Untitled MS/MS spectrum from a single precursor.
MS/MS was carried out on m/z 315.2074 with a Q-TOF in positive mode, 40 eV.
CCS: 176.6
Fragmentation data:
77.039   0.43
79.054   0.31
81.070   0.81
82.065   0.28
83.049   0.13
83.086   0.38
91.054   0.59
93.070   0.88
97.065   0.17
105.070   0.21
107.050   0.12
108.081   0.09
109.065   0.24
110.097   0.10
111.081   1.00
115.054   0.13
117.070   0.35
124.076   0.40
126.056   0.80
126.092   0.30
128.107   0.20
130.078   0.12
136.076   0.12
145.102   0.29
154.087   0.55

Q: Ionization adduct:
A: [M+H]+
Q: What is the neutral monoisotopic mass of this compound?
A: 314.1994
Q: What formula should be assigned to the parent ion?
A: C19H27N2O2+
Q: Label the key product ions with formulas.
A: 111.081 C7H11O+, 93.070 C7H9+, 81.070 C6H9+
Q: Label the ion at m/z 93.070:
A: C7H9+
Q: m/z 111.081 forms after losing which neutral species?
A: C12H16N2O
Q: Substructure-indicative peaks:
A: 77.039 = phenyl
Q: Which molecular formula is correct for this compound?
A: C19H26N2O2
Q: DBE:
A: 8
Q: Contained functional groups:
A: urea, benzene ring, pyrrolidine
Q: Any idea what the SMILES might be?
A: Cc1ccccc1C1(CNC(=O)N2CCC3(CCOC3)C2)CC1
